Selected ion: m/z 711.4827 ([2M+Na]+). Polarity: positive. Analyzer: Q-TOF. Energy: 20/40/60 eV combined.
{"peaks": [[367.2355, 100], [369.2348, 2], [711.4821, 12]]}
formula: C21H32N2O2
fragments: 367.2355 C21H32N2NaO2+
